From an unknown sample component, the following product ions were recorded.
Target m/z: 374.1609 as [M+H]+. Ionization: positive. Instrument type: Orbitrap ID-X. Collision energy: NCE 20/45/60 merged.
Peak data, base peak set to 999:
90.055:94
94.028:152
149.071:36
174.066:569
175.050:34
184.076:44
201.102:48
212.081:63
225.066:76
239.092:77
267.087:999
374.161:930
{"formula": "C21H19N5O2", "smiles": "Cc1ccc2oc(Nc3ncc(C(=O)Nc4ccccc4C)c(C)n3)nc2c1", "name": "4-methyl-2-[(5-methyl-1,3-benzoxazol-2-yl)amino]-N-(2-methylphenyl)-5-pyrimidinecarboxamide"}
